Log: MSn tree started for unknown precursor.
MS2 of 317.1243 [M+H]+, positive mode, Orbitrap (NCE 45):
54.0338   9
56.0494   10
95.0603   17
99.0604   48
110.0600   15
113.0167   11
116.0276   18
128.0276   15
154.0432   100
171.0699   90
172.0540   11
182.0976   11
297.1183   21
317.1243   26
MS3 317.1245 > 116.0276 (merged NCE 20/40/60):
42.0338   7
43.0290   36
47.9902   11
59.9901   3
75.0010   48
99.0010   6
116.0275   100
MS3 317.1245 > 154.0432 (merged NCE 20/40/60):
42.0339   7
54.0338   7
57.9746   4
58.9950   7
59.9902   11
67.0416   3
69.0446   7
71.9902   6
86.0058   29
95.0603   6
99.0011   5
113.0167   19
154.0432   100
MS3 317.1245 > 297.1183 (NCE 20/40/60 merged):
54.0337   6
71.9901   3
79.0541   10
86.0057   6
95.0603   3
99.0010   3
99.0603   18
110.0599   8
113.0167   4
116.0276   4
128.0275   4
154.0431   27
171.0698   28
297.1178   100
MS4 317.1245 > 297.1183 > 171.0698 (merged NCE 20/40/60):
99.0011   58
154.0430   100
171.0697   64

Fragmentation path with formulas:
C13H19F2N4OS+ -(C10H13F2NO)-> C3H6N3S+
C13H19F2N4OS+ -(C7H11F2NO)-> C6H8N3S+
C13H19F2N4OS+ -(FH)-> C13H18FN4OS+ -(C7H7FO)-> C6H11N4S+
Question: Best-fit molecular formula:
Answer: C13H18F2N4OS
Question: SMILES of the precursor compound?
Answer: Cc1nnc(N2CC(NC(=O)C3CCC(F)(F)CC3)C2)s1
